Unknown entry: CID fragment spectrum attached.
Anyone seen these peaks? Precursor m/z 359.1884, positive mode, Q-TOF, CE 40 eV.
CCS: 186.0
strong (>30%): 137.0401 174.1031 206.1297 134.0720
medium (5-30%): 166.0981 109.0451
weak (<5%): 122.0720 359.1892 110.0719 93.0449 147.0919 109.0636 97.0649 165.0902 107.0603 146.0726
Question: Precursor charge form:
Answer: [M+H]+
Question: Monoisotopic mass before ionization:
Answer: 358.1805
Question: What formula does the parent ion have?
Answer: C19H24FN4O2+
Question: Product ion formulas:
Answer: 174.1031 C10H12N3+, 137.0401 C8H6FO+, 109.0451 C7H6F+
Question: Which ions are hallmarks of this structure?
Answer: 109.0451 = fluorobenzyl
Question: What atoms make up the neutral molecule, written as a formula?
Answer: C19H23FN4O2
Question: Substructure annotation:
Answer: amide; methoxy; aniline nitrogen; benzene ring; pyrrolidine; pyrimidine; aryl fluoride
Question: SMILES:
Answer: Cc1cc(N2CC(OC)CC2CNC(=O)c2cc(C)ccc2F)ncn1
